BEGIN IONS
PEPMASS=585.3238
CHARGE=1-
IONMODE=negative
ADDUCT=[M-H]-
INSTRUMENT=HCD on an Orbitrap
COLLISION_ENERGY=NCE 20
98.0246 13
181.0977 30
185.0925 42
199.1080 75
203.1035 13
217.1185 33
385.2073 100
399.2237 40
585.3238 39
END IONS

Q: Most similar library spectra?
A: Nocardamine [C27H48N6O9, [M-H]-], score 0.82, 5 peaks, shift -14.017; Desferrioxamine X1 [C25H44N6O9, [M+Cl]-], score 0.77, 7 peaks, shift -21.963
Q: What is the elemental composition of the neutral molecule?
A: C26H46N6O9
Q: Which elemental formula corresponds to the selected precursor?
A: C26H45N6O9-
Q: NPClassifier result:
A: Amino acids and Peptides / Oligopeptides
Q: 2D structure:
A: C1(=O)CCC(=O)N(O)CCCCNC(=O)CCC(=O)N(O)CCCCCNC(=O)CCC(=O)N(O)CCCCCN1
Q: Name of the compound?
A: desmethylenylnocardamine
Q: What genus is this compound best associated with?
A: Streptomyces
